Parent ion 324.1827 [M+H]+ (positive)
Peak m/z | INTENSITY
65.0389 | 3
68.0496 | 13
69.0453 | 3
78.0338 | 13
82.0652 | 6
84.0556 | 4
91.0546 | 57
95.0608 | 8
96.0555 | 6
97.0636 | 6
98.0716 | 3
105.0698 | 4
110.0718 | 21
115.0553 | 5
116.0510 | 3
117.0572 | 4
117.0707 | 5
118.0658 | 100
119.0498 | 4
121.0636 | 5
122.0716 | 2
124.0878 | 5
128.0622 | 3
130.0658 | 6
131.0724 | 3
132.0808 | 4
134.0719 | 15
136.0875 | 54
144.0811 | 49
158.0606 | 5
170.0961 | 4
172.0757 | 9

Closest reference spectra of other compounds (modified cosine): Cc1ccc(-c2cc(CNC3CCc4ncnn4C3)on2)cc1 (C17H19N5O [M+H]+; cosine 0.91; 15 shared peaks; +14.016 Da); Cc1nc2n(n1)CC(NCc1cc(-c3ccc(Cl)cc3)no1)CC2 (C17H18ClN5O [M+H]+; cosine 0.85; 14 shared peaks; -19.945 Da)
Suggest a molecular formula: C18H21N5O
Write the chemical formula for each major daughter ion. 144.0811 C10H10N+, 136.0875 C7H10N3+, 118.0658 C8H8N+, 110.0718 C5H8N3+, 91.0546 C7H7+
Lost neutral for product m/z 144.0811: C8H12N4O
In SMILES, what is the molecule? Cc1ccc(-c2cc(CNC3CCc4nc(C)nn4C3)on2)cc1
Which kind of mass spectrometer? Bruker timsTOF Pro 2
CE: 60 eV
Collision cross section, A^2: 177.1
